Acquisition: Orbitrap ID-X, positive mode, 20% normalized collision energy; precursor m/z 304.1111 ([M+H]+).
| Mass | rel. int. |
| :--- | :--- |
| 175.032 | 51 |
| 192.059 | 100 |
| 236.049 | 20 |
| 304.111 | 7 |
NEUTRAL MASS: 303.1041
FORMULA: C15H17N3O2S
FRAGMENTS: 236.049 C10H10N3O2S+; 192.059 C9H10N3S+; 175.032 C9H7N2S+
SMILES: O=C(NCc1nccnc1-c1ccsc1)OC1CCCC1
